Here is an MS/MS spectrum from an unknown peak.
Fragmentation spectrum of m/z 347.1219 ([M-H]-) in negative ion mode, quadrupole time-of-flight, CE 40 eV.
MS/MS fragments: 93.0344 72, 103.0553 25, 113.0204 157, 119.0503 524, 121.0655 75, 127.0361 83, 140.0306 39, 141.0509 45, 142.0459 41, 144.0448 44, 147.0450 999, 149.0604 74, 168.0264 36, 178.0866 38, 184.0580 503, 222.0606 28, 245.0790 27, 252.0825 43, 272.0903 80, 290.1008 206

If [M-H]- is correct, the neutral compound is 347.1219 + 1.0073 = 348.1292 Da.
Taking C18H18F2N2O3 from the 85 candidates at 10 ppm (+1.8 ppm error, RDBE 10).
Can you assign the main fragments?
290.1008 C16H14F2NO2-, loss of C2H3NO
272.0903 C16H12F2NO-, loss of C2H5NO2
184.0580 C9H8F2NO-, loss of C9H9NO2
147.0450 C9H7O2-, loss of C9H10F2N2O
127.0361 C7H5F2-, loss of C11H12N2O3
119.0503 C8H7O-, loss of C10H10F2N2O2
113.0204 C6H3F2-, loss of C12H14N2O3
Explained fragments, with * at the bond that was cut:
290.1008 *C(NC(=O)CCc1ccccc1O)c1ccc(F)c(F)c1
272.0903 *c1ccccc1CCC(=O)NC(*)c1ccc(F)c(F)c1
184.0580 *C(C(=O)NC)c1ccc(F)c(F)c1
147.0450 *C(=O)CCc1ccccc1O
The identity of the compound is Oc1ccccc1CCC(=O)NC(C(=O)NC)c1ccc(F)c(F)c1, formula C18H18F2N2O3.
